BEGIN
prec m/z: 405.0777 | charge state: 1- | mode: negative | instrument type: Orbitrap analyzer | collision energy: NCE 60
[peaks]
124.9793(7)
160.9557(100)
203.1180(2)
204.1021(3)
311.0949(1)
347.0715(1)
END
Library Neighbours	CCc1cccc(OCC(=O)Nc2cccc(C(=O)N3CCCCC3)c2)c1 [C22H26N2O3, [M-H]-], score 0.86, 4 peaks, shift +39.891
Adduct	[M-H]-
Candidate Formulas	C20H20Cl2N2O3 (-0.3 ppm), C17H16FN4O5P (+1.8 ppm), C14H17F3N6OS2 (-1.9 ppm), C24H16F2O2S (+2.6 ppm), C17H20ClFO8 (+4.7 ppm); 108 CHNOPSFCl formulas within 5 ppm
Formula	C20H20Cl2N2O3
Fragments	124.9793 C6H2ClO-
Smiles	O=C(COc1ccc(Cl)cc1Cl)Nc1ccc(C(=O)N2CCCCC2)cc1
